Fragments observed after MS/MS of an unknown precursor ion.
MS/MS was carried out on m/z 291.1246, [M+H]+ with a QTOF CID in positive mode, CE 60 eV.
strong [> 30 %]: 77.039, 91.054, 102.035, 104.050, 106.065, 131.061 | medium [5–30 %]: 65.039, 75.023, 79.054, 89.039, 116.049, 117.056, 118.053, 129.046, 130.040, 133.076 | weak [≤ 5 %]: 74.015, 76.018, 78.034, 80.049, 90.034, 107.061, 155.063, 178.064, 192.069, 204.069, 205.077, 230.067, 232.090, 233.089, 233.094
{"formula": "C17H14N4O", "groups": "aniline nitrogen; nitrile; benzene ring", "smiles": "Cc1ccccc1-c1noc(CNc2cccc(C#N)c2)n1"}
